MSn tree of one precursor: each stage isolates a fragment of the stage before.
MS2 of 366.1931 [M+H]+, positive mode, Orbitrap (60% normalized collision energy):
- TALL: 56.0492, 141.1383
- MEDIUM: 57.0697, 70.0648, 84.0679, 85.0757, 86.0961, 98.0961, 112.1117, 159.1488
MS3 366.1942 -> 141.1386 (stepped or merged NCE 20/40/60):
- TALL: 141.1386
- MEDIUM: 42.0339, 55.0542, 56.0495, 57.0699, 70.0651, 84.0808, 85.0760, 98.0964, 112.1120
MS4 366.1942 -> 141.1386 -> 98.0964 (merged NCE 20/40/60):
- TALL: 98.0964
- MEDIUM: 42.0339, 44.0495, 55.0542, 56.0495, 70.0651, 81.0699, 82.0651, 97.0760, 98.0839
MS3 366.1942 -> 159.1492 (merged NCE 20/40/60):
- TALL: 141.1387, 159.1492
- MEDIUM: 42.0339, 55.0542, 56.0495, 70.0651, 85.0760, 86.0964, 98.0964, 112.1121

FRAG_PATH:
C19H29ClN3O2+ -(C11H12ClNO2)-> C8H17N2+ -(C2H5N)-> C6H12N+
C19H29ClN3O2+ -(C11H10ClNO)-> C8H19N2O+
Formula	C19H28ClN3O2
Smiles	CC(C)(O)CN1CCN(C(=O)NC2CC(c3ccc(Cl)cc3)C2)CC1
